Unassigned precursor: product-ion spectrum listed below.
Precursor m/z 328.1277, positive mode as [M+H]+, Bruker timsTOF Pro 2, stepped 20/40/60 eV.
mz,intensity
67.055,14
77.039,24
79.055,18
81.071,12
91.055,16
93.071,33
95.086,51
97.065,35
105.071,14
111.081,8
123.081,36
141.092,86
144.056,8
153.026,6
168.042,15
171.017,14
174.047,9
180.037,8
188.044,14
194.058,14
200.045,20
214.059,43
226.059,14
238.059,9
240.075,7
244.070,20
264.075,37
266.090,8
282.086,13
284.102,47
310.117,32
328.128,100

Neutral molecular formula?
C15H16F3N3O2
Structural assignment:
N#Cc1ccc(C(F)(F)F)nc1NC1CCOC2(CCOC2)C1
Putative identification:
2-({2,6-dioxaspiro[4.5]decan-9-yl}amino)-6-(trifluoromethyl)pyridine-3-carbonitrile
